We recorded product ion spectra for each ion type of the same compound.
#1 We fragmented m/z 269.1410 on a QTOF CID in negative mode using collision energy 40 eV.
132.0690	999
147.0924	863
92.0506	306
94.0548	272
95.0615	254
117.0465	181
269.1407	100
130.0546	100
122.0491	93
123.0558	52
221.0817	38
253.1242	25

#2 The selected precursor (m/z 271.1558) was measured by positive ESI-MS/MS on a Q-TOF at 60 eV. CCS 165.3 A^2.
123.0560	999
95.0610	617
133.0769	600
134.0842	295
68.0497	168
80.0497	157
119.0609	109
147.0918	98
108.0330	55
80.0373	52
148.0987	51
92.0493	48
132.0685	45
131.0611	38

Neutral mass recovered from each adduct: 270.1483 from 269.1410 as [M-H]-; 270.1485 from 271.1558 as [M+H]+.
Question: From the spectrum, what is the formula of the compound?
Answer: C15H18N4O
Question: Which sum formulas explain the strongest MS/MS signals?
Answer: from the [M-H]- precursor, 147.0924 C9H11N2-, 132.0690 C8H8N2-, 95.0615 C5H7N2-, 94.0548 C5H6N2-, 92.0506 C6H6N-
Question: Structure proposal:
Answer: CCc1nc(C(=O)N2CCN(C)c3ccccc32)c[nH]1
